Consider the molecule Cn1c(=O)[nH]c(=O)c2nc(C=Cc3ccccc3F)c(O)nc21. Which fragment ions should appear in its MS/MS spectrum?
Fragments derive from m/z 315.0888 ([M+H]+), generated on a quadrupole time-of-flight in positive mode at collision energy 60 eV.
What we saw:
101.0391 17 C8H5+
109.0448 21 C7H6F+
128.0498 56
133.0452 100
148.0566 60
158.0402 43
160.0552 22
187.0678 17
Collision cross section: 171.6
